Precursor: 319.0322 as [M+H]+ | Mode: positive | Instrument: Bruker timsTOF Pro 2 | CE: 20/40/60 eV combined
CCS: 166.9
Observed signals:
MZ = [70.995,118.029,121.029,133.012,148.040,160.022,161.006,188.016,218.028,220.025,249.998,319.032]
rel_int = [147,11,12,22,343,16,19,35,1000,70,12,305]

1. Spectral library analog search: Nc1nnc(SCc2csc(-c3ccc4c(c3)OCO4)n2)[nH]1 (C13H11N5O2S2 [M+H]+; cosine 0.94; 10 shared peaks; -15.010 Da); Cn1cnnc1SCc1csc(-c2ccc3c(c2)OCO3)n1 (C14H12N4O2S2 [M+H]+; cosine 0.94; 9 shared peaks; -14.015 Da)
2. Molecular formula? C13H10N4O2S2
3. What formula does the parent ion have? C13H11N4O2S2+
4. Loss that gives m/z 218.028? C2H3N3S
5. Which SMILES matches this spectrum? c1nnc(SCc2csc(-c3ccc4c(c3)OCO4)n2)[nH]1
